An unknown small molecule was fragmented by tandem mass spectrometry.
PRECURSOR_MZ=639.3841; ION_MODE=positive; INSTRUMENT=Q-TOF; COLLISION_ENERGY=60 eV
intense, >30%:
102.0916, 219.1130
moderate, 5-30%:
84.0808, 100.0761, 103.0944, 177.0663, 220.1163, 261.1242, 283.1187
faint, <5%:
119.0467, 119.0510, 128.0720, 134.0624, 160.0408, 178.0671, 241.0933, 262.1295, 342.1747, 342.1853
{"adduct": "[2M+H]+", "neutral_mass": "319.1896", "precursor_ion": "C34H51N6O6+", "fragments": "261.1242 C14H17N2O3+, 219.1130 C12H15N2O2+, 102.0916 C5H12NO+", "diagnostic_ions": "100.0761 = methylene-morpholinium", "formula": "C17H25N3O3", "rdbe": "7", "groups": "amide, urea, benzene ring, morpholine", "smiles": "CC(C)NC(=O)c1cccc(CNC(=O)N2CCOC(C)C2)c1"}
